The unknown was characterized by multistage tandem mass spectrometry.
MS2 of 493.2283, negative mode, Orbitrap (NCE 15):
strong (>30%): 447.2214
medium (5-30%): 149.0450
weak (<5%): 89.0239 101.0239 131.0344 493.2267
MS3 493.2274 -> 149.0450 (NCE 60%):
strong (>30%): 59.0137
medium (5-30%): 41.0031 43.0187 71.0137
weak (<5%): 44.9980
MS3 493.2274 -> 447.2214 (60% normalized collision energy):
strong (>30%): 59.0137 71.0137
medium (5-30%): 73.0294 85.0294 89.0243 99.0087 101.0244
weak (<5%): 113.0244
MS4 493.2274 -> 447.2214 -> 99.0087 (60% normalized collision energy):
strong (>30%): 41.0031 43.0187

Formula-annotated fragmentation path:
C22H37O12- -(C17H28O7)-> C5H9O5-
C22H37O12- -(CH2O2)-> C21H35O10- -(C17H32O7)-> C4H3O3-
adduct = [M+HCOO]-
formula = C21H36O10
class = Prenol lipids / Terpene glycosides
smiles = CC(C)=CCCC(C)=CCOC1OC(COC2OCC(O)(CO)C2O)C(O)C(O)C1O
main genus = Hypoxis
